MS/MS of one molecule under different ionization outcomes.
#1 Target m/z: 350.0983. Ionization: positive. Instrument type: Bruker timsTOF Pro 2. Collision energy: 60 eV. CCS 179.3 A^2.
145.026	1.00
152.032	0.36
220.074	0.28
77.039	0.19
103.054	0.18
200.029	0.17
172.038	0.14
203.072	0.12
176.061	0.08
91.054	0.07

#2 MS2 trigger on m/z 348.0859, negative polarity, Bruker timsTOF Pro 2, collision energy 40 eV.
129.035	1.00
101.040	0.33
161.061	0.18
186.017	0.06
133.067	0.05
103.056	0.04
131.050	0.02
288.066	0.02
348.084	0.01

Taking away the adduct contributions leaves 349.0910 from 350.0983 as [M+H]+; 349.0932 from 348.0859 as [M-H]-.
Formula: C18H14F3NO3
Fragments: from the [M+H]+ precursor, 220.074 C15H10NO+, 145.026 C7H4F3+, 103.054 C8H7+, 91.054 C7H7+, 77.039 C6H5+
Smiles: COCc1c(C(=O)Nc2ccc(C(F)(F)F)cc2)oc2ccccc12
